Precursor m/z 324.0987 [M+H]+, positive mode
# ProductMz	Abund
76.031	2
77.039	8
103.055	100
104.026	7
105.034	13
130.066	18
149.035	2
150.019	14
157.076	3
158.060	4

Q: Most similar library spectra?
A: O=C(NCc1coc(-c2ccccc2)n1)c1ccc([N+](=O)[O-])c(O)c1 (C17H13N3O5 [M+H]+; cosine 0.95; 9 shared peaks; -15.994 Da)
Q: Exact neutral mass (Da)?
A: 323.0906
Q: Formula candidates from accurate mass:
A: C10H13N9O2S (+0.4 ppm), C17H13N3O4 (+2.5 ppm), C7H20ClFN5O4P (-3.5 ppm), C12H13F4N3O3 (+6.6 ppm), C17H14ClN5 (-7.3 ppm); 64 CHNOPSFCl formulas within 10 ppm
Q: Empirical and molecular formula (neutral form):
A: C17H13N3O4
Q: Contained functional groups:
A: amide, nitro, benzene ring
Q: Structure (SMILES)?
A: O=C(NCc1coc(-c2ccccc2)n1)c1cccc([N+](=O)[O-])c1
Q: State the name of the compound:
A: 3-nitro-N-[(2-phenyl-1,3-oxazol-4-yl)methyl]benzamide
Q: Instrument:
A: Bruker timsTOF Pro 2
Q: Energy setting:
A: 40 eV
Q: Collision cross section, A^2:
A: 178.6
